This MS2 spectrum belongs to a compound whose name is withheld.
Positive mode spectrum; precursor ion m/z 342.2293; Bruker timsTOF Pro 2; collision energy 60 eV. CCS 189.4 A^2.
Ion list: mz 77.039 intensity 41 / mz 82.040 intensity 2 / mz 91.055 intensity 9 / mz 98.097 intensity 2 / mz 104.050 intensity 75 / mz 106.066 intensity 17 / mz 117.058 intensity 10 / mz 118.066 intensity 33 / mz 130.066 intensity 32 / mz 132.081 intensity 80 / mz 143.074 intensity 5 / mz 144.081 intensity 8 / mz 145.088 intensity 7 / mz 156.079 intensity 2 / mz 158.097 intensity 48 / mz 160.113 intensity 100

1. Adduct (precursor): [M+H]+
2. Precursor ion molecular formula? C19H28N5O+
3. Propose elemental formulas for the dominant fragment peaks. 160.113 C11H14N+, 158.097 C11H12N+, 132.081 C9H10N+, 104.050 C7H6N+, 77.039 C6H5+
4. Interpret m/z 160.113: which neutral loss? C8H14N4O
5. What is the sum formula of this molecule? C19H27N5O
6. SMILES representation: N(C)(C(=O)Nc1cnn(C(C)C)c1)C1CCCN(c2ccccc2)C1
